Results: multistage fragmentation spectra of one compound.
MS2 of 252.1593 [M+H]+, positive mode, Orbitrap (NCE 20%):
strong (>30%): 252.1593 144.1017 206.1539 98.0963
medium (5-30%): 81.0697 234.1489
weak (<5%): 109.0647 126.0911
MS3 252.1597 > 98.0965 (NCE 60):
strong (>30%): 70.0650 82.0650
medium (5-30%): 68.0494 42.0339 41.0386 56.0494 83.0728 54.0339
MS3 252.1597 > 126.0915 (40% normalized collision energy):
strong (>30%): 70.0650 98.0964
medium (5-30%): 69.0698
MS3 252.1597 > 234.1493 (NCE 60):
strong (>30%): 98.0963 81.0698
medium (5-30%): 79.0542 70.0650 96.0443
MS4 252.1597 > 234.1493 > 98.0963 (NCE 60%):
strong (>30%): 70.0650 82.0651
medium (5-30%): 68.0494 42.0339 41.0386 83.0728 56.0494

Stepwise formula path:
C14H22NO3+ -(C8H10O3)-> C6H12N+
C14H22NO3+ -(C7H10O2)-> C7H12NO+
C14H22NO3+ -(H2O)-> C14H20NO2+ -(C8H8O2)-> C6H12N+
Question: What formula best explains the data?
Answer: C14H21NO3
Question: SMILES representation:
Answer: C1=CCCC(C(=O)N2CCCC(C)(C(=O)O)C2)C1
Question: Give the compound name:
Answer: 1-(cyclohex-3-ene-1-carbonyl)-3-methylpiperidine-3-carboxylic acid
